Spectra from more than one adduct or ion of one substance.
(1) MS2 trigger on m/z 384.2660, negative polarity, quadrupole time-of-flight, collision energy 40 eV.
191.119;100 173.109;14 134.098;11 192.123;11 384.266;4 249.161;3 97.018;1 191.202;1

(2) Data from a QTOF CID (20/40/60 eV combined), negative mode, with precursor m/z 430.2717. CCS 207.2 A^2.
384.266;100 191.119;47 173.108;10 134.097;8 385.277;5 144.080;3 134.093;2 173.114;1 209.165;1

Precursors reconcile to 385.2733 from 384.2660 as [M-H]-, 385.2735 from 430.2717 as [M+HCOO]-.
formula	C23H35N3O2
fragments	from the [M-H]- precursor, 249.161 C14H21N2O2-, 191.119 C11H15N2O-, 173.109 C11H13N2-, 134.098 C9H12N-
smiles	Cc1cc(C)c(NC(=O)CNC(=O)CN2CCC3(CCCCCC3)C2)c(C)c1
